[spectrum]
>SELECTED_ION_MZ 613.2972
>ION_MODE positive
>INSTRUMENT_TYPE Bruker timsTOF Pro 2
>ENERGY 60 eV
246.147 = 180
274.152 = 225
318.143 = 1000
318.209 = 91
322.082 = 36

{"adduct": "[2M+Na]+", "formula": "C14H21N3O4", "fragments": "318.143 C14H21N3NaO4+; 274.152 C13H21N3NaO2+", "groups": "amide; piperidine", "smiles": "Cc1nn(CC(=O)N2CCCC(OCC3CC3)C2)c(=O)o1"}
